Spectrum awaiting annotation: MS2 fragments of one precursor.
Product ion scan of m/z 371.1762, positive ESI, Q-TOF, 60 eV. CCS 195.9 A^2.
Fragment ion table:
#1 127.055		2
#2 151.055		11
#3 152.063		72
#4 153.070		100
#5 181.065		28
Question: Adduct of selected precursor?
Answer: [M+H]+
Question: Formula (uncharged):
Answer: C24H22N2O2
Question: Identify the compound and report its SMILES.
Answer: Cc1cc(NC(=O)c2ccccc2-c2ccccc2)ccc1N1CCCC1=O
